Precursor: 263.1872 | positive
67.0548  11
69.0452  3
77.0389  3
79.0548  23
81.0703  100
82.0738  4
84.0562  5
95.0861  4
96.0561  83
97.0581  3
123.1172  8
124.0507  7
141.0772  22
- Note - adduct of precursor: [M+H]+
- what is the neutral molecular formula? C14H22N4O
- Fragment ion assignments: 96.0561 C4H6N3+; 81.0703 C6H9+; 79.0548 C6H7+
- Compound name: 2-(5-amino-1H-pyrazol-1-yl)-N-(1-{bicyclo[2.2.1]heptan-2-yl}ethyl)acetamide
- Top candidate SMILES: CC(NC(=O)Cn1nccc1N)C1CC2CCC1C2
- MS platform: Bruker timsTOF Pro 2
- Energy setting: 40 eV
- Collision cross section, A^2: 170.0
